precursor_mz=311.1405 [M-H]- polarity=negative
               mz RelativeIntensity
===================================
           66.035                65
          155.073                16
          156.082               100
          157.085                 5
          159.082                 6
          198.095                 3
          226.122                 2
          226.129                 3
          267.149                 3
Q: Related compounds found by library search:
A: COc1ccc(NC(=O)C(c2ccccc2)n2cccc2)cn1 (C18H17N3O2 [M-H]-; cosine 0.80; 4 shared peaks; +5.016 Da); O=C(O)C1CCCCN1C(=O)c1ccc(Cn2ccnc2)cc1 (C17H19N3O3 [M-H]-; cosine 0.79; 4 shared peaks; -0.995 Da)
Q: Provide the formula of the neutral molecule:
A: C18H20N2O3
Q: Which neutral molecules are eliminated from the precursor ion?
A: CO2 (carbon dioxide) to 267.149
Q: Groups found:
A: carboxylic acid; amide; benzene ring
Q: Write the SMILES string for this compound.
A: CC(NC(=O)c1ccc(Cn2cccc2)cc1)(C(=O)O)C1CC1
Q: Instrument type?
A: Bruker timsTOF Pro 2
Q: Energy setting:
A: 40 eV
Q: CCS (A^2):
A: 186.2
